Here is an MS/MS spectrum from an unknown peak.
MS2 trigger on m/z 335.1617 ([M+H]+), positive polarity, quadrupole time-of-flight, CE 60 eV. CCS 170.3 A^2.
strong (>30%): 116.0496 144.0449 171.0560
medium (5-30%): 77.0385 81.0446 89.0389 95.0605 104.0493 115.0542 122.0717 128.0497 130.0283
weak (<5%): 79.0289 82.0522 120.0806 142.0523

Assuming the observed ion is [M+H]+, M is 335.1617 - 1.0073 = 334.1544 Da.
10 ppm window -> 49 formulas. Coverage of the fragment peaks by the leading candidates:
C18H18N6O +0.6 ppm, 100%
C15H19FN6O2 -2.8 ppm, 100%
C16H23N4O2P -4.3 ppm, 100%
C17H23ClN4O -4.8 ppm, 100%
Equal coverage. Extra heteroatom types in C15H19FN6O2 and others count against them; C18H18N6O stands (+0.6 ppm, RDBE 13).
Assign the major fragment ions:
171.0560 C10H7N2O+, loss of C8H12N4
128.0497 C9H6N+, loss of C9H13N5O
122.0717 C6H8N3+, loss of C12H11N3O
95.0605 C5H7N2+, loss of C13H12N4O
77.0385 C6H5+, loss of C12H14N6O; phenyl
We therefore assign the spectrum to O=C(c1c[nH]nc1-c1ccccc1)N1CCN(c2cnccn2)CC1, a compound of formula C18H18N6O.
